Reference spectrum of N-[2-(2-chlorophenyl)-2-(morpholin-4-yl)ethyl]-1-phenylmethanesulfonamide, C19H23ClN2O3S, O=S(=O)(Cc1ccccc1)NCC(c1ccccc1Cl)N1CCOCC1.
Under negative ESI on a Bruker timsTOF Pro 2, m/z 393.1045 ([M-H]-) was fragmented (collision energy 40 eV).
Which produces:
#1 64.972: 6 HO2S-
#2 78.974: 10 HNO2S-
#3 152.028: 100 C8H7ClN-
#4 152.034: 13
#5 155.016: 3 C7H7O2S-
#6 210.069: 18 C11H13ClNO-
